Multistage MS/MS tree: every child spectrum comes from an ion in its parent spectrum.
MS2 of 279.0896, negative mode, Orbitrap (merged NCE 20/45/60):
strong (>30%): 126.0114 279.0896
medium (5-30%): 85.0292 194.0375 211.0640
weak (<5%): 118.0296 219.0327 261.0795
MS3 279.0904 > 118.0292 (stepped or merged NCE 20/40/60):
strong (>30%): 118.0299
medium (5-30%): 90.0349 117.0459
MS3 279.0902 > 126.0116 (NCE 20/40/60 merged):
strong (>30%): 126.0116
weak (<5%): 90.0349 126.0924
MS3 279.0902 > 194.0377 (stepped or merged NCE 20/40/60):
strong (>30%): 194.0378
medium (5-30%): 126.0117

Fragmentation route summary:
C14H16ClN2O2- -(C7H12ClNO)-> C7H4NO-
C14H16ClN2O2- -(C8H11NO2)-> C6H5ClN-
C14H16ClN2O2- -(C4H7NO)-> C10H9ClNO-
{"adduct": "[M-H]-", "formula": "C14H17ClN2O2", "name": "4-chloro-2-cyclopropaneamido-N-(propan-2-yl)benzamide", "smiles": "c1cc(C(=O)NC(C)C)c(NC(=O)C2CC2)cc1Cl"}
